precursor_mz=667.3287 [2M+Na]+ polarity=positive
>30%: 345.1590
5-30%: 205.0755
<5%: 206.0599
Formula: C17H23FN2O3
Rdbe: 7
Instrument: Bruker timsTOF Pro 2
Collision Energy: 20/40/60 eV combined
Ccs: 258.9
